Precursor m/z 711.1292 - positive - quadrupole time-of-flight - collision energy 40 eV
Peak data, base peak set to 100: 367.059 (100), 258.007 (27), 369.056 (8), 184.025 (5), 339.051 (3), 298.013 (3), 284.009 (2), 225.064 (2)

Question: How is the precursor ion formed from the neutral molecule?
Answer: [2M+Na]+
Question: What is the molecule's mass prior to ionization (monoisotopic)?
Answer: 344.0692
Question: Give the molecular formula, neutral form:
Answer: C14H12N6O3S
